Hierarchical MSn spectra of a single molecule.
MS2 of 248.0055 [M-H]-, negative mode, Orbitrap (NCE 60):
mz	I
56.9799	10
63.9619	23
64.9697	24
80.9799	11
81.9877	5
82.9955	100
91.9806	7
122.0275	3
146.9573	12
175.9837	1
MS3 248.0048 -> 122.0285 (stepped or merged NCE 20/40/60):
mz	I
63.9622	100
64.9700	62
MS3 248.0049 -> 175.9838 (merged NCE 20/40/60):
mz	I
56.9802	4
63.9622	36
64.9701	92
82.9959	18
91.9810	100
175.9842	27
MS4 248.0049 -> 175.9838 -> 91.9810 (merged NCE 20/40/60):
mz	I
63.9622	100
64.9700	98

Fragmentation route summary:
C8H10NO4S2- -(C5H2O2S)-> C3H8NO2S-
C8H10NO4S2- -(C3H4O2)-> C5H6NO2S2- -(C4H4S)-> CH2NO2S-
Assigned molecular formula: C8H11NO4S2. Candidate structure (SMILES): CCN(C)S(=O)(=O)c1csc(C(=O)O)c1.
